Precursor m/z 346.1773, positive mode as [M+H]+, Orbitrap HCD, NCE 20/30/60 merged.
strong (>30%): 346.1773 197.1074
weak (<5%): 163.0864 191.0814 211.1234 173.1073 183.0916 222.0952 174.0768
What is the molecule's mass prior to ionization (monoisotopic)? 345.1702. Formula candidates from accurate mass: C15H24FN3O5 (+0.1 ppm), C19H19N7 (-0.5 ppm), C9H25FN7O4P (+3.1 ppm), C16H25F2N3OS (+4.0 ppm), C13H29FNO6P (-4.7 ppm); 24 CHNOPSFCl formulas within 5 ppm. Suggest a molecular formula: C19H19N7. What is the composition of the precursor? C19H20N7+. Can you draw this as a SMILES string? Cc1cc(N(C)C2CN(c3ccc4nncn4n3)C2)c2ccccc2n1. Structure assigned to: N,2-dimethyl-N-(1-{[1,2,4]triazolo[4,3-b]pyridazin-6-yl}azetidin-3-yl)quinolin-4-amine.
